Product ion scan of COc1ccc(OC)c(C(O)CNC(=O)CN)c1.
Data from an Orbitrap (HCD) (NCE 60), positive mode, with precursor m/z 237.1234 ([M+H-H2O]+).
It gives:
91.0540 : 17 C7H7+; 105.0571 : 19; 117.0572 : 40 C8H7N+; 133.0521 : 100 C8H7NO+; 134.0599 : 22 C8H8NO+; 136.0517 : 23 C8H8O2+; 148.0518 : 22 C9H8O2+; 148.0756 : 48 C9H10NO+; 150.0549 : 20 C8H8NO2+; 151.0753 : 20 C9H11O2+; 160.0756 : 21 C10H10NO+; 165.0785 : 39 C9H11NO2+
